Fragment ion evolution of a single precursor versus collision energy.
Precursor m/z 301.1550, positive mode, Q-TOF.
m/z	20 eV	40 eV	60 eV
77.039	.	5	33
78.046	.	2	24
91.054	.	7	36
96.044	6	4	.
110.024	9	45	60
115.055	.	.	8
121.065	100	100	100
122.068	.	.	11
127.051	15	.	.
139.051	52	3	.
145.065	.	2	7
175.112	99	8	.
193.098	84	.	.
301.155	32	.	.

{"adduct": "[M+H]+", "formula": "C17H20N2O3", "smiles": "COc1ccc(CC2CCCN2C(=O)c2cc(C)on2)cc1", "name": "3-{2-[(4-methoxyphenyl)methyl]pyrrolidine-1-carbonyl}-5-methyl-1,2-oxazole"}
